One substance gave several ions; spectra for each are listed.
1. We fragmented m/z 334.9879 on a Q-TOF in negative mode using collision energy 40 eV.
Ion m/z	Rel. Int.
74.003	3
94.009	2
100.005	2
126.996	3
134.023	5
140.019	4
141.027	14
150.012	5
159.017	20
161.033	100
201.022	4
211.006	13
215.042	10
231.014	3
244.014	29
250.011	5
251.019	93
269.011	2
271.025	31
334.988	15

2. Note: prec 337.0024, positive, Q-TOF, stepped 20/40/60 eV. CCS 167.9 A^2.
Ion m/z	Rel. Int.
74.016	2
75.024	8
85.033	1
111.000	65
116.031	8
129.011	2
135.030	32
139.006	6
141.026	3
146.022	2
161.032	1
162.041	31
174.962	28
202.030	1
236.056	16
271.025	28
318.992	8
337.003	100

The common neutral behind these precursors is 335.9952 from 334.9879 as [M-H]-, 335.9951 from 337.0024 as [M+H]+.
FORMULA: C12H8ClF3N2O2S
FRAGMENTS: from the [M+H]+ precursor, 318.992 C12H7ClF3N2OS+; 174.962 C6H4ClO2S+
NAME: 4-chloro-N-[4-(trifluoromethyl)pyridin-2-yl]benzene-1-sulfonamide
SMILES: O=S(=O)(Nc1cc(C(F)(F)F)ccn1)c1ccc(Cl)cc1
